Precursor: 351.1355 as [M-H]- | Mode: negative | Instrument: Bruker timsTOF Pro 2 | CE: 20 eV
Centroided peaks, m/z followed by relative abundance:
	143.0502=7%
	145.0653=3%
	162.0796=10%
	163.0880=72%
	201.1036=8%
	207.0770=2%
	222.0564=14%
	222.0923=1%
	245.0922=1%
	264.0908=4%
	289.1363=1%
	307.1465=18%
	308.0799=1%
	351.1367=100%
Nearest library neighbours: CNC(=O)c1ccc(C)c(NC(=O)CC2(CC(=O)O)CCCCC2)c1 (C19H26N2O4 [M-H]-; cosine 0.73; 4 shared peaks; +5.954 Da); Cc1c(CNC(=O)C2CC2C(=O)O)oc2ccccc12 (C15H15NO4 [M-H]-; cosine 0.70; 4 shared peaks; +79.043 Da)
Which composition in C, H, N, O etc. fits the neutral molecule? C20H20N2O4
Structure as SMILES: CCCN(C(=O)c1cc(C(=O)O)ccn1)C(C)c1cc2ccccc2o1
